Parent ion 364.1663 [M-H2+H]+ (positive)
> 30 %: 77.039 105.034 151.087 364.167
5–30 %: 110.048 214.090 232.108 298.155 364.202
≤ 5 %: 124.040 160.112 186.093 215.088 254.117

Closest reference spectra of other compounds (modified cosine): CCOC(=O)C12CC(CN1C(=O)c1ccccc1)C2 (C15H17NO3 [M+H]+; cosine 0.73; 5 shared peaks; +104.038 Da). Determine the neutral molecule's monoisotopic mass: 365.1739. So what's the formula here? C21H23N3O3. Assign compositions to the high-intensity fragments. 232.108 C12H14N3O2+; 151.087 C8H11N2O+; 110.048 C5H6N2O+; 105.034 C7H5O+; 77.039 C6H5+. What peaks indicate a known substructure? 105.034 = benzoyl; 77.039 = phenyl. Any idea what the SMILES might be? O1c2ncccc2N(C(=O)C2CCN(C(=O)c3ccccc3)CC2)CC1C. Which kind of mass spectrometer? Bruker timsTOF Pro 2. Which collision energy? 20/40/60 eV combined. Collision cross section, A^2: 187.1.
